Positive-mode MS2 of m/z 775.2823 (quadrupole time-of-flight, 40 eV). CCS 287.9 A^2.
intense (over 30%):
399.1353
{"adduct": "[2M+Na]+", "formula": "C19H24N2O4S"}
